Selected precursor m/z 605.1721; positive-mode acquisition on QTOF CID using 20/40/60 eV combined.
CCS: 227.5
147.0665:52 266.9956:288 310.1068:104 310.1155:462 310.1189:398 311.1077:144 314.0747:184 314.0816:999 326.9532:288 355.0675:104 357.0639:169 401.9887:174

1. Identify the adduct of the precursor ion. [2M+Na]+
2. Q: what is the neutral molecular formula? C15H14FNO4
3. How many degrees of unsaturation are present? 9
4. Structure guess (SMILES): N1(C(C)=O)CCC(OC(=O)c2cc3cc(F)ccc3o2)C1
